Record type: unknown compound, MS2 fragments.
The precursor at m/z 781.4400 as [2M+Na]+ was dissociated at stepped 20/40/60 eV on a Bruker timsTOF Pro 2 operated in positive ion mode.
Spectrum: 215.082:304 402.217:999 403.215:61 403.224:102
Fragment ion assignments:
215.082 C12H11N2O2+
Which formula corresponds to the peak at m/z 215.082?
C12H11N2O2+
Which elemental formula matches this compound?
C23H29N3O2
Present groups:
amide; benzene ring; piperidine; pyrrolidine; pyrimidine
Output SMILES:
Cc1nc(C(C)(C)C)[nH]c(=O)c1C(=O)N1C2CCC1CC(c1ccccc1)C2
